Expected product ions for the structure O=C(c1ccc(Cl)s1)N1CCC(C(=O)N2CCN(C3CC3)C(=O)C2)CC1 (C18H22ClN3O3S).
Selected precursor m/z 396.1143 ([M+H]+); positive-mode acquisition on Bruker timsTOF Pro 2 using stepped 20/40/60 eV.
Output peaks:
**MINOR, <5%** 84.081, 116.956, 139.087, 250.155
**MODERATE, 5-30%** 72.984, 113.108, 141.103, 228.024, 256.019, 278.150, 396.115
**MAJOR, >30%** 144.951
